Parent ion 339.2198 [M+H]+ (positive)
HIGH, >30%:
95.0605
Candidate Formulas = C17H27FN4O2 (+2.1 ppm), C17H30N4OS (-4.5 ppm), C12H28ClFN8 (+4.7 ppm), C17H36ClO2P (-4.8 ppm); 25 CHNOPSFCl formulas within 10 ppm
Formula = C17H27FN4O2
Smiles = CN(CC1CC(F)CN1Cc1cnn(C)c1)C(=O)C1(O)CCCC1
Instrument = Bruker timsTOF Pro 2
Collision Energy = 60 eV
Ccs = 177.8
